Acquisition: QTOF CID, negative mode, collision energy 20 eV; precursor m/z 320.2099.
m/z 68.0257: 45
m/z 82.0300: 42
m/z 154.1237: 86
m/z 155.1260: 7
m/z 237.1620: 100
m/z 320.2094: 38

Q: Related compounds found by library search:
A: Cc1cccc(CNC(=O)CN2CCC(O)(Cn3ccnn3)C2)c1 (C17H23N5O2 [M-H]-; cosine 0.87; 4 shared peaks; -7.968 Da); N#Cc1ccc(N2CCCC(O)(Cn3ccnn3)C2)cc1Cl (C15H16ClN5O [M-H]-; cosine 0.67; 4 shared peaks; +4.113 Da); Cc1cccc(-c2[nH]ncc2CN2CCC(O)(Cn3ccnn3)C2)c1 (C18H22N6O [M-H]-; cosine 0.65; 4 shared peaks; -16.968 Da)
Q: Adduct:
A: [M-H]-
Q: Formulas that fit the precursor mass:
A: C16H27N5O2 (+2.2 ppm), C15H32ClN3O2 (-3.5 ppm), C11H28ClN9 (+4.8 ppm); 10 CHNOPSFCl formulas within 10 ppm
Q: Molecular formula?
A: C16H27N5O2
Q: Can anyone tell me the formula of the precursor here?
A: C16H26N5O2-
Q: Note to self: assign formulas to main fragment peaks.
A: 237.1620 C13H21N2O2-, 154.1237 C9H16NO-, 82.0300 C4H4NO-, 68.0257 C2H2N3-
Q: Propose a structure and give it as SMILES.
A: CC1CCC(NC(=O)CN2CCC(O)(Cn3ccnn3)C2)CC1
